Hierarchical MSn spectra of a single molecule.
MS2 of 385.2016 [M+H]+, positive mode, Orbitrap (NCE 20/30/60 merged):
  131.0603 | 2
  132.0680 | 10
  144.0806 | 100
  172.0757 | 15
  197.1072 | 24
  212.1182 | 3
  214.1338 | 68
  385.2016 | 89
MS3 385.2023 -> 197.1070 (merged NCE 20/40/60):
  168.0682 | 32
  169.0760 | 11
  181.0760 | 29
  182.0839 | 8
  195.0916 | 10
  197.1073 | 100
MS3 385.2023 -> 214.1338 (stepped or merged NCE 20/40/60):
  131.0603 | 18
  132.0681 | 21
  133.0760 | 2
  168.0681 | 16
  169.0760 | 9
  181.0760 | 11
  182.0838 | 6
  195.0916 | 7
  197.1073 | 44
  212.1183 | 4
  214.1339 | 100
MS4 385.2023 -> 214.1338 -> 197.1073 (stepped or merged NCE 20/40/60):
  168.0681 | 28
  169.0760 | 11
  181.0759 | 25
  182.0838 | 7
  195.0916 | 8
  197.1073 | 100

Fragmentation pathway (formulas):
C24H25N4O+ -(C11H12N2O)-> C13H13N2+
C24H25N4O+ -(C11H9NO)-> C13H16N3+ -(H3N)-> C13H13N2+
1. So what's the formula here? C24H24N4O
2. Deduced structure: Cn1cc(CC(=O)N2CCC(c3ccc4cccnc4n3)CC2)c2ccccc21
3. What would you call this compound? 2-(1-methyl-1H-indol-3-yl)-1-[4-(1,8-naphthyridin-2-yl)piperidin-1-yl]ethan-1-one
